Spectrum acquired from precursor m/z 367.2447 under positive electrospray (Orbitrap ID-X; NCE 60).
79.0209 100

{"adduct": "[M+Na]+", "neutral_mass": "344.2563", "candidate_formulas": "C20H37FOS (+1.6 ppm), C19H36O5 (-2.3 ppm), C20H40S2 (-4.8 ppm); 6 CHNOPSFCl formulas within 5 ppm", "formula": "C19H36O5"}
